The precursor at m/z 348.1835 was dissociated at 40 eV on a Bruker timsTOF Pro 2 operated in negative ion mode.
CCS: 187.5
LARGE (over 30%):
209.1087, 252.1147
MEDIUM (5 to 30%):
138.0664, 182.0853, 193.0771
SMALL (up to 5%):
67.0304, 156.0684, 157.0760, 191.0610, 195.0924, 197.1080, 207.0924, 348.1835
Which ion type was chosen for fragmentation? [M-H]-. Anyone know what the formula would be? C20H23N5O. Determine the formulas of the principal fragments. 252.1147 C15H14N3O-; 209.1087 C14H13N2-; 182.0853 C12H10N2-. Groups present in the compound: amide, benzene ring, piperidine, imidazole, pyrazole. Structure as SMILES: CCn1nccc1C(=O)N1CCCCC1c1nc(-c2ccccc2)c[nH]1.
